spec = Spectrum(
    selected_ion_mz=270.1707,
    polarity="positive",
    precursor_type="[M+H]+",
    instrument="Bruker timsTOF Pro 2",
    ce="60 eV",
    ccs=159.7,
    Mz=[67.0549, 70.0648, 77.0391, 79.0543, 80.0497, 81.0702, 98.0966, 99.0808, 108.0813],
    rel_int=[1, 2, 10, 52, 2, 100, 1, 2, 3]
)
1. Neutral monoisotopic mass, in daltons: 269.1627
2. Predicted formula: C14H23NO4
3. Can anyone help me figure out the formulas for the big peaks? 108.0813 C7H10N+; 81.0702 C6H9+; 79.0543 C6H7+; 77.0391 C6H5+
4. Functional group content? carboxylic acid; amide
5. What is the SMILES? CC1(CNC(=O)C2CCCC(C(=O)O)C2)CCCO1
